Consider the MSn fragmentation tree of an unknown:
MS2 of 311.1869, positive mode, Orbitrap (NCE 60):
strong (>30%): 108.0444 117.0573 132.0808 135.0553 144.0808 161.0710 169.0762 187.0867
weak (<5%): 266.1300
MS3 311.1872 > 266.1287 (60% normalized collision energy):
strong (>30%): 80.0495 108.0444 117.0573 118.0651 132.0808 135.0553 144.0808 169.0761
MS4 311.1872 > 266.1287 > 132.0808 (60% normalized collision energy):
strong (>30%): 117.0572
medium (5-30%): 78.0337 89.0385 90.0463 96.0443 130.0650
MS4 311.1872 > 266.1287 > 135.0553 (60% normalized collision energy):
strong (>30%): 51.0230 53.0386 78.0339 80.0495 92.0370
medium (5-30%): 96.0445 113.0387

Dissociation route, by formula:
C18H23N4O+ -(C2H7N)-> C16H16N3O+ -(C7H6N2O)-> C9H10N+
C18H23N4O+ -(C2H7N)-> C16H16N3O+ -(C9H9N)-> C7H7N2O+
What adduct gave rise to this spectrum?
[M+H]+
What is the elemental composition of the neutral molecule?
C18H22N4O
Propose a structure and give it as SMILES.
CN(C)C(=O)c1cccnc1N1CCC(c2ccccn2)CC1
